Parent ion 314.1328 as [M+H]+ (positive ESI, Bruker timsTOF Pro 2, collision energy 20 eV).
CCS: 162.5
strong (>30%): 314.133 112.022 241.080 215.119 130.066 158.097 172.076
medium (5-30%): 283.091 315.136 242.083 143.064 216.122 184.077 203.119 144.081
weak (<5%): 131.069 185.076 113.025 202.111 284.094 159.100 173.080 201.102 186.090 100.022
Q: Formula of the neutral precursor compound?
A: C17H19N3OS
Q: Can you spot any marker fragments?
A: 130.066 = indolylmethyl (quinolinium)
Q: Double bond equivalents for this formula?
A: 10
Q: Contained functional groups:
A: amide, benzene ring, indole, thiazole
Q: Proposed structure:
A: Cc1ncsc1CN(C)C(=O)CCc1c[nH]c2ccccc12
